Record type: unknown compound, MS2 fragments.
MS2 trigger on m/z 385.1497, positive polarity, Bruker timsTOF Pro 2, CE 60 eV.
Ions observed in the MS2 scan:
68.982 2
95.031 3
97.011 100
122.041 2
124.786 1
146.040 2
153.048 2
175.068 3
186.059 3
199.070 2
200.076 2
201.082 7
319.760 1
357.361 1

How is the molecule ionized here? [M+H]+
Determine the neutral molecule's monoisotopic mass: 384.1420
What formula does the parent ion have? C20H22FN4OS+
Fragment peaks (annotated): 201.082 C12H10FN2+; 175.068 C10H8FN2+
Give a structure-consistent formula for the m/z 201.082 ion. C12H10FN2+
Single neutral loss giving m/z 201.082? C8H12N2OS
Which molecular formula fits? C20H21FN4OS
How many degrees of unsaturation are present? 12
Moieties: lactam; secondary amine; benzene ring; thiophene; pyrazole; aryl fluoride
Proposed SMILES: CN1C(=O)CC(CNCc2ccsc2)C1c1cnn(-c2ccc(F)cc2)c1
